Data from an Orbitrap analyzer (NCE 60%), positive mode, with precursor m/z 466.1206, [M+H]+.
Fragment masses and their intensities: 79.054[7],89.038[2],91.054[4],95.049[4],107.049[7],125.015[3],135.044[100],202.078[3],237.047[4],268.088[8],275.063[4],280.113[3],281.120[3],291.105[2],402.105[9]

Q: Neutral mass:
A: 465.1132
Q: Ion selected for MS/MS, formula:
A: C29H21ClNO3+
Q: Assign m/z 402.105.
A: C28H17ClN+
Q: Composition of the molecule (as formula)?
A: C29H20ClNO3
Q: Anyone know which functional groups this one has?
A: carboxylic acid, lactam, benzene ring, aryl chloride
Q: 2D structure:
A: c1(C(=O)O)cccc(CN2C(=O)C(=C(c3ccccc3)c3ccc(Cl)cc3)c3ccccc32)c1
